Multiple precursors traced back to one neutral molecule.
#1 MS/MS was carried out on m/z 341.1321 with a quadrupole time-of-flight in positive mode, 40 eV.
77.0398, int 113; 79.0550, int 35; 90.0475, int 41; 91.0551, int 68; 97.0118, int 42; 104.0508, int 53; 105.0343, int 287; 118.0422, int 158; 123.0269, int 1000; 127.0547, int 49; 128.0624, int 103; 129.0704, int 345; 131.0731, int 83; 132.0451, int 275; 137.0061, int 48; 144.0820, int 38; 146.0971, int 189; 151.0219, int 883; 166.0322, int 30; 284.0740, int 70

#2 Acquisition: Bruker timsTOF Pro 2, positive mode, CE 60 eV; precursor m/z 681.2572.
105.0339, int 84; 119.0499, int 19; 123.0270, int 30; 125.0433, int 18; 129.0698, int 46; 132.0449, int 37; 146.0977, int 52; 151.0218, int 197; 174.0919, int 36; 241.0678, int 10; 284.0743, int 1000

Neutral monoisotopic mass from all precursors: 340.1248 from 341.1321 as [M+H]+; 340.1250 from 681.2572 as [2M+H]+.
Deduce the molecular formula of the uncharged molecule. C19H20N2O2S. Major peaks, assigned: from the [2M+H]+ precursor, 284.0743 C16H14NO2S+, 151.0218 C8H7OS+, 146.0977 C10H12N+, 132.0449 C8H6NO+, 105.0339 C7H5O+. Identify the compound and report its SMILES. O=C(NC1CC1)c1ccc(CNC(=O)c2sccc2C2CC2)cc1.
